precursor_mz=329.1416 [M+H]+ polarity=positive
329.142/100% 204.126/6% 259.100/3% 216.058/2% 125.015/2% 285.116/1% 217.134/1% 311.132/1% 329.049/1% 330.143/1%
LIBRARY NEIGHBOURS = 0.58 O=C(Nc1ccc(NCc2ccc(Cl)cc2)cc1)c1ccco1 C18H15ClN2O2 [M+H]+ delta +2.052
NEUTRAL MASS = 328.1342
CANDIDATE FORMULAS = C19H21ClN2O (+0.3 ppm), C14H26F2O2S2 (+0.3 ppm), C11H23Cl2FN6 (-0.6 ppm); 26 CHNOPSFCl formulas within 5 ppm
FORMULA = C19H21ClN2O
SMILES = CC1CCN(c2cc(N)cc(C(=O)c3ccc(Cl)cc3)c2)CC1
INSTRUMENT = Orbitrap ID-X
COLLISION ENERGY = NCE 20%
